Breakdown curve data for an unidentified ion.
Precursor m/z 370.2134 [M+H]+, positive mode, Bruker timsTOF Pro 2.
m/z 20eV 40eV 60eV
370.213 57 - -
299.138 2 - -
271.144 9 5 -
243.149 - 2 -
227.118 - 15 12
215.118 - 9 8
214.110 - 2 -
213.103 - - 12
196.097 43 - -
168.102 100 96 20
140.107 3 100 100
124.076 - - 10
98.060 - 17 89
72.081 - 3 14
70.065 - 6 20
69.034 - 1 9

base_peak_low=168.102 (C9H14NO2+); base_peak_high=140.107 (C8H14NO+)
1. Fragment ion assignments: 227.118 C14H15N2O+, 213.103 C13H13N2O+, 196.097 C10H14NO3+, 168.102 C9H14NO2+, 140.107 C8H14NO+, 98.060 C5H8NO+, 72.081 C4H10N+, 70.065 C4H8N+
2. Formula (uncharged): C21H27N3O3
3. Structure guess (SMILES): O=C(C1CCC(C(=O)N2CCN(C3CC3)c3ccccc32)O1)N1CCCC1
